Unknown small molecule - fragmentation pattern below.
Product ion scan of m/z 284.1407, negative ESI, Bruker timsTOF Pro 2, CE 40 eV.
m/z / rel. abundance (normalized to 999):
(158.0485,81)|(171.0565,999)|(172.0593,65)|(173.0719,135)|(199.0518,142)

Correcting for [M-H]-, the parent compound comes out at 284.1407 + 1.0073 = 285.1480 Da.
22 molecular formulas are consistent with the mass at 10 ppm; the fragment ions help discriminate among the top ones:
C16H19N3O2 +0.9 ppm, 95%
C8H23N5O4S +3.2 ppm, 95%
C11H20ClN7 +3.9 ppm, 95%
C14H24NO3P -4.9 ppm, 95%
NOTE: C16H19N3O2 and C11H20ClN7 tie on coverage -> reporting C16H19N3O2 (+0.9 ppm, RDBE 9)
Main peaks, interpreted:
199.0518 C11H7N2O2-, loss of C5H11N
173.0719 C10H9N2O-, loss of C6H9NO
171.0565 C10H7N2O-, loss of C6H11NO
158.0485 C9H6N2O-, loss of C7H12NO
Each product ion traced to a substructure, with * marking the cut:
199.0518 *C(=O)CCc1nc2ccccc2c(=O)[nH]1
173.0719 *CCc1nc2ccccc2c(=O)[nH]1
171.0565 *CCc1nc2ccccc2c(=O)[nH]1
158.0485 *Cc1nc2ccccc2c(=O)[nH]1
The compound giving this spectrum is N-(1-cyclopropylethyl)-3-(4-oxo-3,4-dihydroquinazolin-2-yl)propanamide, C16H19N3O2, SMILES c12ccccc1c(=O)[nH]c(CCC(=O)NC(C)C1CC1)n2.
